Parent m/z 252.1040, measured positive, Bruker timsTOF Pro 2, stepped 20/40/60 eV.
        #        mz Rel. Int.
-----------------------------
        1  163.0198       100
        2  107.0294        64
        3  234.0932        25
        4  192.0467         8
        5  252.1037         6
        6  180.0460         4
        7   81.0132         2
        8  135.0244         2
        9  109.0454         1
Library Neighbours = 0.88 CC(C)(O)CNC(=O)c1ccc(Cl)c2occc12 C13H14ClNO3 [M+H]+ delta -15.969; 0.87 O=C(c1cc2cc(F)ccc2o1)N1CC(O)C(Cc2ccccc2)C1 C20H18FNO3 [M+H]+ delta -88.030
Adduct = [M+H]+
Neutral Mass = 251.0958
Candidate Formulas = C13H14FNO3 (+3.8 ppm), C13H17NO2S (-5.1 ppm), C11H11F2N5 (-6.1 ppm); 16 CHNOPSFCl formulas within 10 ppm
Formula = C13H14FNO3
Neutral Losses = H2O (water) to 234.0932
Groups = amide; alcohol; benzene ring; furan; aryl fluoride
Smiles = CC(CO)CNC(=O)c1cc2cccc(F)c2o1
